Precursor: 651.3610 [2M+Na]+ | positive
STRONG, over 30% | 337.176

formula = C16H22N6O
instrument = Bruker timsTOF Pro 2
collision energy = 60 eV
ccs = 262.3
